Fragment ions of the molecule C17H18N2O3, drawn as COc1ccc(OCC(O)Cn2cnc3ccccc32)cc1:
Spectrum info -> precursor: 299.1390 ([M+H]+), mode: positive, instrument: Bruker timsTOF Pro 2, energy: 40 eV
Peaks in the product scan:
77.0389;2  95.0483;2  105.0704;2  107.0493;3  109.0647;2  119.0607;25  123.0443;6  131.0609;53  132.0687;100  135.0802;2  159.0921;32  175.0870;7
Collision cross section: 172.3
